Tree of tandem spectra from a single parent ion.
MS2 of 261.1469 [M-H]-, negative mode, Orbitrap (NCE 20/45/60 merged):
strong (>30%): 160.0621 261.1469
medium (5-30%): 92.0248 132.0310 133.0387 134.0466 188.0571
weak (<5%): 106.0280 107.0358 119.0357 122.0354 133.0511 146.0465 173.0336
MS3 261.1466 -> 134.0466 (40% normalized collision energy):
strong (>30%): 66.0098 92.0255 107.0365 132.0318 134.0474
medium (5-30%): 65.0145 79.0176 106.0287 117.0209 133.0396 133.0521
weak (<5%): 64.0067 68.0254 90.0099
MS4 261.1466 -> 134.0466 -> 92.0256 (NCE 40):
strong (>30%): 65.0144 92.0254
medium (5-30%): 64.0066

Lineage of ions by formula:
C12H17N6O- -(C7H13NO)-> C5H4N5- -(CH2N2)-> C4H2N3-
What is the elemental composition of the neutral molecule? C12H18N6O
Inferred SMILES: CC(Nc1ncnc2nc[nH]c12)C(=O)NC(C)(C)C
Give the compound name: N-tert-butyl-2-[(7H-purin-6-yl)amino]propanamide
